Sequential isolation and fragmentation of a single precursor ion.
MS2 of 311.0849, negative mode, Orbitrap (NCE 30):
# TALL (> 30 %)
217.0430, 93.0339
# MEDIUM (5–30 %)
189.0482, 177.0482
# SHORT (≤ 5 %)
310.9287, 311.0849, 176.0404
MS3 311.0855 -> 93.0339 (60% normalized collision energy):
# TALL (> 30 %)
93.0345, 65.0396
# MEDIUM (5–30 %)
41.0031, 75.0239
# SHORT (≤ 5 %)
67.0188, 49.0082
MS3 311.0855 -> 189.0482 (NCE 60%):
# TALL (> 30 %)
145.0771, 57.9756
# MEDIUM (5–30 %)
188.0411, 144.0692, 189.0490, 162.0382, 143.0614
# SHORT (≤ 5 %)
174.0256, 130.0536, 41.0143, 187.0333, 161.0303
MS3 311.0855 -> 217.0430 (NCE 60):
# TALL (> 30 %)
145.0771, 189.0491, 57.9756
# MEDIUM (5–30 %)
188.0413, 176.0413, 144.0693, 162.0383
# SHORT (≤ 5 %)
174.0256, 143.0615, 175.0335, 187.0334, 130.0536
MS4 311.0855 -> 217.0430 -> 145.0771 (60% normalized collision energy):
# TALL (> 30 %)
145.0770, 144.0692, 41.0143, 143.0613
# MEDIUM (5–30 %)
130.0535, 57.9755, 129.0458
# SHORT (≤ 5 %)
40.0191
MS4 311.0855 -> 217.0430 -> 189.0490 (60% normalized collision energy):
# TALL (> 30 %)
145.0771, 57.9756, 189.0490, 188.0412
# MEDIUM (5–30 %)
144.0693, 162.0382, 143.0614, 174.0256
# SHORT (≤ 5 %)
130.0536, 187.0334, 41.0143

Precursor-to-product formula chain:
C17H15N2O2S- -(C11H10N2OS)-> C6H5O-
C17H15N2O2S- -(C7H6O2)-> C10H9N2S-
C17H15N2O2S- -(C6H6O)-> C11H9N2OS- -(C2OS)-> C9H9N2-
C17H15N2O2S- -(C6H6O)-> C11H9N2OS- -(CO)-> C10H9N2S-
ADDUCT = [M-H]-
FORMULA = C17H16N2O2S
NAME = 2-[(5,6-dimethyl-1H-benzimidazol-2-yl)sulfanyl]-1-(4-hydroxyphenyl)ethanone
SMILES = Cc1cc2nc(SCC(=O)c3ccc(O)cc3)[nH]c2cc1C
